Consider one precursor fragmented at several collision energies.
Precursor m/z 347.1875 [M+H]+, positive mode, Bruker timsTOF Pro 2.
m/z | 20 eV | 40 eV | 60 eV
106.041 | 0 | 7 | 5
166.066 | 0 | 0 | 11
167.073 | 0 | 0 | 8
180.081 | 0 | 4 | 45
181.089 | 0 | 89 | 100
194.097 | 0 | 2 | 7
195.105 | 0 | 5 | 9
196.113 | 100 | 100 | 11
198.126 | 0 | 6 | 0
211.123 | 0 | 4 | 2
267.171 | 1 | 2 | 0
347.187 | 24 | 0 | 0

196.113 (C14H14N+) rules the low-energy spectrum, and 181.089 (C13H11N+) rules the high-energy one.
1. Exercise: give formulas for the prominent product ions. 196.113 C14H14N+; 181.089 C13H11N+; 180.081 C13H10N+
2. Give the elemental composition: C21H22N4O
3. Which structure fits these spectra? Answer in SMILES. CCN(C(=O)c1cnccn1)C(c1cccnc1)c1cc(C)cc(C)c1
